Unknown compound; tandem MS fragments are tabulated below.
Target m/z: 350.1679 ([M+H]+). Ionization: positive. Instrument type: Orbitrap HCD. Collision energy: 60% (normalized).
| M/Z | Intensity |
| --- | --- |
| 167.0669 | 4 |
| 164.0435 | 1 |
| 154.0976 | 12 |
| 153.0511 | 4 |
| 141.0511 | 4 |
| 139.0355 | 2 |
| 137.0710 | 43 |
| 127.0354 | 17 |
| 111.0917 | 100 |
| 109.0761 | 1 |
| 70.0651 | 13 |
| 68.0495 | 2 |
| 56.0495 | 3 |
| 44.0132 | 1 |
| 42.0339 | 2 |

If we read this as [M+H]+, the neutral should be 350.1679 - 1.0073 = 349.1606 Da.
Formula: C18H21F2N3O2, +1.3 ppm, RDBE 9 (one of 26 candidates at 5 ppm).
Explained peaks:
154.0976 C7H12N3O+, loss of C11H10F2O
137.0710 C7H9N2O+, loss of C11H13F2NO
127.0354 C7H5F2+, loss of C11H17N3O2
111.0917 C6H11N2+, loss of C12H11F2NO2
70.0651 C4H8N+, loss of C14H14F2N2O2
Annotated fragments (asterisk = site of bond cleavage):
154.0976 *NC(=O)c1c(C)nn(C)c1C
137.0710 *C(=O)c1c(C)nn(C)c1C
111.0917 *c1c(C)nn(C)c1C
Compound: N-[4-(2,4-difluorophenyl)oxan-4-yl]-1,3,5-trimethyl-1H-pyrazole-4-carboxamide. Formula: C18H21F2N3O2. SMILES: Cc1nn(C)c(C)c1C(=O)NC1(c2ccc(F)cc2F)CCOCC1.
